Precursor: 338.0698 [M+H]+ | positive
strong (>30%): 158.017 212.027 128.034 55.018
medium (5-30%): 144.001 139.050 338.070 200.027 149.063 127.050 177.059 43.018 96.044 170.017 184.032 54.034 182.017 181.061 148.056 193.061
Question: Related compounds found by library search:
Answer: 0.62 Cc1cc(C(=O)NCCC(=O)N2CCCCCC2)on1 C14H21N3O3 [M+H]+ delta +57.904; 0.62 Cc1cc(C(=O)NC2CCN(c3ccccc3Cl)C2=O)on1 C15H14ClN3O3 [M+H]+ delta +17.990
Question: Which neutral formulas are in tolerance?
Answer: C15H13ClFN3O3 (-1.3 ppm), C9H14ClFN7O2P (+1.8 ppm), C10H16ClF4N3OS (-4.0 ppm), C8H18ClF2N5OS2 (+4.7 ppm); 46 CHNOPSFCl formulas within 5 ppm
Question: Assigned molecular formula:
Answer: C15H13ClFN3O3
Question: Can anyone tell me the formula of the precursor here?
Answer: C15H14ClFN3O3+
Question: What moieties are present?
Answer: amide, benzene ring, aryl fluoride, aryl chloride
Question: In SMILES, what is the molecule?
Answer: Cc1cc(C(=O)N2CC(C(=O)Nc3ccc(F)c(Cl)c3)C2)no1
Question: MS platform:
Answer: Orbitrap ID-X
Question: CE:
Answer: merged NCE 20/30/60
